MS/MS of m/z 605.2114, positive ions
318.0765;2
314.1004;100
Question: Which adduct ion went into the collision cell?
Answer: [2M+Na]+
Question: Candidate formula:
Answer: C15H17NO5
Question: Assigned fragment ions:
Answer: 314.1004 C15H17NNaO5+
Question: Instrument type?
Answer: Bruker timsTOF Pro 2
Question: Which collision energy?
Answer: 20 eV
Question: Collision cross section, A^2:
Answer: 221.2
